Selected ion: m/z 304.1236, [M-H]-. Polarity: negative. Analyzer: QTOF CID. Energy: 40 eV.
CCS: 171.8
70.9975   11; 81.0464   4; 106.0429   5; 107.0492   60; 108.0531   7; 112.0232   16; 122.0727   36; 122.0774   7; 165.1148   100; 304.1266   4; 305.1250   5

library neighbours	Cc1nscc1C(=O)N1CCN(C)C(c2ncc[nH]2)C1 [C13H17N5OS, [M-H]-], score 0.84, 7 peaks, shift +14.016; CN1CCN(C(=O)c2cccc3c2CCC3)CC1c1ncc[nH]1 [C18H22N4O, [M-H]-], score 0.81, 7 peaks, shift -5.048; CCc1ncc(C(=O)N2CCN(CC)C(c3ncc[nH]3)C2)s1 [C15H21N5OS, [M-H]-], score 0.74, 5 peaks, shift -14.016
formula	C14H19N5OS
smiles	C1CN(C)C(c2ncc[nH]2)CN1C(=O)c1sc(C)nc1C
